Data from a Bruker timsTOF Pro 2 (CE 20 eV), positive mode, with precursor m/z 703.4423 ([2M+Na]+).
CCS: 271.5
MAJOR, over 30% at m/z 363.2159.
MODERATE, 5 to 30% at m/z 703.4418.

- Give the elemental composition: C20H28N4O
